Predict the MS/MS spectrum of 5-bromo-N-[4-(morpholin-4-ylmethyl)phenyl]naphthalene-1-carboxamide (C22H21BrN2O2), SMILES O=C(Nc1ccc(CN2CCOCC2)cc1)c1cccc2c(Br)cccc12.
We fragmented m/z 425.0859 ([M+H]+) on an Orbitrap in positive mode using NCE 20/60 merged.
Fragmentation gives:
mz_values = [232.9590, 338.0173, 204.9637, 222.9742, 144.0559, 167.0802];
intensity_values = [100, 41, 11, 4, 3, 3];
ann = ["C11H6BrO+", "C18H13BrNO+", "C10H6Br+", "", "C10H8O+", ""]
